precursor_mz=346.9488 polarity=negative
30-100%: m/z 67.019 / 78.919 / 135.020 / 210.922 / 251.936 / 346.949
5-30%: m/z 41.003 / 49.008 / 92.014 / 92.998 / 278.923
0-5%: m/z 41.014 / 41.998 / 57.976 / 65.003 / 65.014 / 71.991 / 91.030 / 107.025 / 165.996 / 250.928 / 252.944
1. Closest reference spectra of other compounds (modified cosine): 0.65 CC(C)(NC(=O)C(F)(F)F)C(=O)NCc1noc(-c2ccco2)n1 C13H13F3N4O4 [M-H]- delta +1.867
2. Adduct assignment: [M-H]-
3. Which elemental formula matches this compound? C14H9BrN2O2S
4. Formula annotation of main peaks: 278.923 C10H4BrN2OS-; 251.936 C9H5BrN2S-; 78.919 Br-; 67.019 C4H3O-; 49.008 C4H-
5. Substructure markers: 78.919 = bromide
6. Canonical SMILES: O=C(Nc1nc(-c2ccc(Br)cc2)cs1)c1ccco1
7. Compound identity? N-[4-(4-bromophenyl)-1,3-thiazol-2-yl]-2-furamide
8. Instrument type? Orbitrap ID-X, MSn scans merged into one pseudo-MS2
9. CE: stepped or merged NCE 20/40/45/60
